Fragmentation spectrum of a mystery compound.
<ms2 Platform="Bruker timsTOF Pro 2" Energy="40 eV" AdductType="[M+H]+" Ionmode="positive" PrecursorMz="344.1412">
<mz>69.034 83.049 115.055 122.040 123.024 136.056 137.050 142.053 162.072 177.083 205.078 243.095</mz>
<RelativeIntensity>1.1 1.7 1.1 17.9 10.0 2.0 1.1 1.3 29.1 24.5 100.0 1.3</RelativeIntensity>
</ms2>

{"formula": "C18H18FN3O3", "smiles": "C#CCOC(C)C(=O)N1CC(C)(c2nnc(-c3ccccc3F)o2)C1", "name": "1-{3-[5-(2-fluorophenyl)-1,3,4-oxadiazol-2-yl]-3-methylazetidin-1-yl}-2-(prop-2-yn-1-yloxy)propan-1-one"}
